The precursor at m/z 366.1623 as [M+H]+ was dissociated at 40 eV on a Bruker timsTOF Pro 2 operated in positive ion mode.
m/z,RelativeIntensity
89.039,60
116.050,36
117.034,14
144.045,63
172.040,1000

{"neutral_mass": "365.1540", "precursor_ion": "C21H21FN3O2+", "fragments": "172.040 C10H6NO2+; 144.045 C9H6NO+; 89.039 C7H5+", "formula": "C21H20FN3O2", "rdbe": "13", "groups": "amide, aniline nitrogen, benzene ring, piperidine, aryl fluoride", "smiles": "O=C(c1ccc(-c2cnco2)cc1)N1CCC(Nc2ccc(F)cc2)CC1"}
